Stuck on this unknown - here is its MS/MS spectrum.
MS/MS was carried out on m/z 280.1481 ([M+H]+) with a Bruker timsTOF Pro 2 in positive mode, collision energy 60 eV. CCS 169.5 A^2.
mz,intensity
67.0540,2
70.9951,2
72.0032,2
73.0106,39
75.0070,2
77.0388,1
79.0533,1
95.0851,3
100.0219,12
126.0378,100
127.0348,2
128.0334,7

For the [M+H]+ case the neutral comes to 280.1481 - 1.0073 = 279.1408 Da.
Mass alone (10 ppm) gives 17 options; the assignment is C14H21N3OS, error +1.0 ppm, RDBE 6.
Assign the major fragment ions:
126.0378 C6H8NS+, loss of C8H14N2O
100.0219 C4H6NS+, loss of C10H16N2O
Substructures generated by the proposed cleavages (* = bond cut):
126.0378 *C(C)c1nc(C)cs1
100.0219 *c1nc(C)cs1
Result: 1-[(cyclohex-3-en-1-yl)methyl]-3-[1-(4-methyl-1,3-thiazol-2-yl)ethyl]urea | C14H21N3OS | Cc1csc(C(C)NC(=O)NCC2CC=CCC2)n1
